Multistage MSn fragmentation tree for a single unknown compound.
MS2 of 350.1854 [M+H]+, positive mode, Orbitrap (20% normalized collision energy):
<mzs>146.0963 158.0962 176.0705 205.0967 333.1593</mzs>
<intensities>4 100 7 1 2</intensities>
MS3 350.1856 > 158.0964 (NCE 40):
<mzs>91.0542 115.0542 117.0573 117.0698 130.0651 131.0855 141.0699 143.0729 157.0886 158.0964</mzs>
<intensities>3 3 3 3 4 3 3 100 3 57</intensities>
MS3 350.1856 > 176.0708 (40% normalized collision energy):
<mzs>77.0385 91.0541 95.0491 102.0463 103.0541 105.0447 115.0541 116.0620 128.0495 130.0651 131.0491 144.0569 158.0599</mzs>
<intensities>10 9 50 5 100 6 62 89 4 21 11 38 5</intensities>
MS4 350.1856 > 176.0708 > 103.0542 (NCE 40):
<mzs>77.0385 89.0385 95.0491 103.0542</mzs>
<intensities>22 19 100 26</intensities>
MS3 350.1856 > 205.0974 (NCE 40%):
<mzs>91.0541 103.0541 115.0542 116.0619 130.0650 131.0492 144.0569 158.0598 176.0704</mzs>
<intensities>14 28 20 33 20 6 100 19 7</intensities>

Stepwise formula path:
C21H24N3O2+ -(C10H12N2O2)-> C11H12N+
C21H24N3O2+ -(C11H14N2)-> C10H10NO2+ -(C2H3NO2)-> C8H7+
C21H24N3O2+ -(C10H11N)-> C11H13N2O2+
Give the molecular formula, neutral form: C21H23N3O2. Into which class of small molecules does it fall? Organoheterocyclic compounds > Indoles and derivatives > Tryptamines and derivatives. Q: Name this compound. Panobinostat. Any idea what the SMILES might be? Cc1[nH]c2ccccc2c1CCNCc1ccc(C=CC(=O)NO)cc1.
